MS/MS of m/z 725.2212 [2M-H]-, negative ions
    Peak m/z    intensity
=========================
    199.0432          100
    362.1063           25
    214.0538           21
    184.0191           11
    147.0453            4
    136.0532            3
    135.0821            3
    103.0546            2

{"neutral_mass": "363.1140", "formula": "C18H21NO5S", "name": "(2R)-2-(4-methoxy-3,5-dimethylbenzenesulfonamido)-3-phenylpropanoic acid", "smiles": "COc1c(C)cc(S(=O)(=O)NC(Cc2ccccc2)C(=O)O)cc1C", "instrument": "Bruker timsTOF Pro 2", "collision_energy": "60 eV", "ccs": "250.3"}
